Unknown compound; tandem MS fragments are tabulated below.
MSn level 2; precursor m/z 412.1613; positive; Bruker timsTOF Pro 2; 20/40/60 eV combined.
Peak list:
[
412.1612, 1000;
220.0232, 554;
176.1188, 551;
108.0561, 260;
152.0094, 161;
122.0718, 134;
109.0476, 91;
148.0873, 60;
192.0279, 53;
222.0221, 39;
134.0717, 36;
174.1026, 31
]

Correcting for [M+H]+, the parent compound comes out at 412.1613 - 1.0073 = 411.1540 Da.
Taking C21H22FN5OS from the 140 candidates at 10 ppm (+2.7 ppm error, RDBE 13).
Product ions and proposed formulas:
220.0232 C11H7FNOS+, loss of C10H16N4
176.1188 C10H14N3+, loss of C11H9FN2OS
148.0873 C8H10N3+, loss of C13H13FN2OS
122.0718 C6H8N3+, loss of C15H15FN2OS
108.0561 C5H6N3+, loss of C16H17FN2OS
Annotated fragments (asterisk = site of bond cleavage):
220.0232 *C(=O)c1csc(Cc2ccccc2F)n1
176.1188 *CC1CCN(c2ncccn2)CC1
148.0873 *CCN(CC*)c1ncccn1
Result: 2-[(2-fluorophenyl)methyl]-N-{[1-(pyrimidin-2-yl)piperidin-4-yl]methyl}-1,3-thiazole-4-carboxamide | C21H22FN5OS | O=C(NCC1CCN(c2ncccn2)CC1)c1csc(Cc2ccccc2F)n1
